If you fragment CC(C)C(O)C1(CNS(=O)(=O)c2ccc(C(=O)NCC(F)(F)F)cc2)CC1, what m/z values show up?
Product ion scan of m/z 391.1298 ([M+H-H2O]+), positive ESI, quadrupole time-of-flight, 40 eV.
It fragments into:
67.0544=0.18 = C5H7+, 75.0235=0.04 = C6H3+, 79.0548=0.05, 81.0701=0.18 = C6H9+, 96.0816=0.06 = C6H10N+, 103.0187=0.72, 107.0859=0.04 = C8H11+, 109.1019=0.60 = C8H13+, 110.0973=0.12 = C7H12N+, 125.1208=0.03 = C8H15N+, 174.0536=0.15 = C8H7F3N+, 202.0482=1.00 = C9H7F3NO+, 230.0544=0.08, 266.0102=0.16 = C9H7F3NO3S+
